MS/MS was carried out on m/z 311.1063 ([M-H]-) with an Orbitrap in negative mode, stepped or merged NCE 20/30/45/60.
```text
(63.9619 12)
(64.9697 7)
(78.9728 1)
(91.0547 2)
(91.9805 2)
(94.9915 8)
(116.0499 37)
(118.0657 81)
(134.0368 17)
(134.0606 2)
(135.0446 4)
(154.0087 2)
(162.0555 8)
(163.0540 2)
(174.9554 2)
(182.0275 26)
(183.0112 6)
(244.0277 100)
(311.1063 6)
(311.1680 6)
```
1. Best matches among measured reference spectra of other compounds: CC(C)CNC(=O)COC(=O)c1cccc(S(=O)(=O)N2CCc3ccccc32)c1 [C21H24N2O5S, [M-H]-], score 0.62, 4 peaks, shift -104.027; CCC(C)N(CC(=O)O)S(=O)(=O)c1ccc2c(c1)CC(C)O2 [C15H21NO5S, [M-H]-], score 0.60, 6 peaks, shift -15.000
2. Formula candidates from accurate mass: C15H13FN6O (+0.3 ppm), C9H18ClF5N4 (-1.4 ppm), C14H20N2O4S (-2.6 ppm); 25 CHNOPSFCl formulas within 5 ppm
3. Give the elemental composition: C14H20N2O4S
4. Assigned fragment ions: 182.0275 C8H8NO2S-; 118.0657 C8H8N-; 116.0499 C8H6N-
5. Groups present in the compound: carboxylic acid; sulfonamide; benzene ring; piperidine
6. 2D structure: O=C(O)c1cccc(CCNS(=O)(=O)N2CCCCC2)c1
